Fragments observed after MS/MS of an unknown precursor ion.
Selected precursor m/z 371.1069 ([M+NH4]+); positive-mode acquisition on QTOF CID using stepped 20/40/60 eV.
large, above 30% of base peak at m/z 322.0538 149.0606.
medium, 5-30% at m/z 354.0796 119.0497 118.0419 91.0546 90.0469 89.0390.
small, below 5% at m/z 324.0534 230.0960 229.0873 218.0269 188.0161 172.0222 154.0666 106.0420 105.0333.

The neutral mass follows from [M+NH4]+ as 371.1069 - 18.0338 = 353.0731 Da.
Q: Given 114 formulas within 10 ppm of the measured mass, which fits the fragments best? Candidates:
C18H13FN3O2P +0.4 ppm, 99%
C12H15N7O2S2 +0.6 ppm, 100%
C11H17ClFN5O3S +1.7 ppm, 99%
C10H17FN5O4PS +2.2 ppm, 99%
C19H15NO4S +2.5 ppm, 100%
Equally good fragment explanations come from C19H15NO4S and C12H15N7O2S2. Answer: C19H15NO4S, with +2.5 ppm error and RDBE 13.
What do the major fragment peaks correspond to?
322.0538 C18H12NO3S+, loss of CH7NO
149.0606 C9H9O2+, loss of C10H10N2O2S
119.0497 C8H7O+, loss of C11H12N2O3S
118.0419 C8H6O+, loss of C11H13N2O3S
91.0546 C7H7+, loss of C12H12N2O4S; benzyl/tropylium
90.0469 C7H6+, loss of C12H13N2O4S
89.0390 C7H5+, loss of C12H14N2O4S
Fragments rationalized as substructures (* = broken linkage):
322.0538 *C(=O)c1cccc(CN2c3cccc4cccc(c34)S2(=O)=O)c1
149.0606 *Cc1cccc(C(=O)OC)c1
119.0497 *Cc1cccc(C(*)=O)c1
118.0419 *Cc1cccc(C(*)=O)c1
These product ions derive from COC(=O)c1cccc(CN2c3cccc4cccc(c34)S2(=O)=O)c1, molecular formula C19H15NO4S.
